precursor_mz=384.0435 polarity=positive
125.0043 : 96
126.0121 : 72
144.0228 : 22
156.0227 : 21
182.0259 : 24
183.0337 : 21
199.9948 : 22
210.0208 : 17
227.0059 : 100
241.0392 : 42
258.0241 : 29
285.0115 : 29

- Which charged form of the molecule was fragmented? [M+H]+
- Elemental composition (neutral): C13H13N5O5S2
- Best-matching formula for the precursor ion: C13H14N5O5S2+
- Chemical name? ceftizoxime
- Best-matching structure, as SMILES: C1C=C(C(=O)O)N2C(=O)C(NC(=O)C(=NOC)c3csc(N)n3)C2S1
- MS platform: Orbitrap ID-X
- Energy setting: merged NCE 20/30/60
